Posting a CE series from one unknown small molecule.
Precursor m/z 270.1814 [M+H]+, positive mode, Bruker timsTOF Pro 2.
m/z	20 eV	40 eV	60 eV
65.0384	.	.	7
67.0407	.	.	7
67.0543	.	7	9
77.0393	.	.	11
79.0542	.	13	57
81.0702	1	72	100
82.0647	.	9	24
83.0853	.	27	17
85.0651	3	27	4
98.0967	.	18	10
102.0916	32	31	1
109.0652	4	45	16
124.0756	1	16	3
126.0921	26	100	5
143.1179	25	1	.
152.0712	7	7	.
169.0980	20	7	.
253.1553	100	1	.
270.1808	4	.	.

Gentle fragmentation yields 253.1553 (C13H21N2O3+) as the main ion, while stronger fragmentation makes 81.0702 (C6H9+) the main ion.
Question: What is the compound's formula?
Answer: C13H23N3O3
Question: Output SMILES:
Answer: C1(CNC(=O)NC2CCCCC2C(N)=O)CCCO1
